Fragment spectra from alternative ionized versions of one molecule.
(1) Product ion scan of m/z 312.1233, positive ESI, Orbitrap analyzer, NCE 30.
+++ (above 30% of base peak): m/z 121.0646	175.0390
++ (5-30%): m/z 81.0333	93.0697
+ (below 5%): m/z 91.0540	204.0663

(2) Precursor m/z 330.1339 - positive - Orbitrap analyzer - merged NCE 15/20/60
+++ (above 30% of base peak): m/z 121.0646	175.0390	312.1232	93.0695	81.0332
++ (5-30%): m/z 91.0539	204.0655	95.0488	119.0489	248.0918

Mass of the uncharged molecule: 329.1266 from 312.1233 as [M+H-H2O]+, 329.1266 from 330.1339 as [M+H]+.
{"formula": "C18H19NO5", "fragments": "from the [M+H-H2O]+ precursor, 175.0390 C10H7O3+; 121.0646 C8H9O+; 93.0697 C7H9+; 91.0540 C7H7+; 81.0333 C5H5O+", "smiles": "COc1cccc2cc(C(=O)NCC(C)(O)Cc3ccco3)oc12"}
